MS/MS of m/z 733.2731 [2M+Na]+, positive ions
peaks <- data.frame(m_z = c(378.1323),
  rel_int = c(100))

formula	C20H21NO5
fragments	378.1323 C20H21NNaO5+
instrument	Bruker timsTOF Pro 2
collision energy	40 eV
ccs	250.9
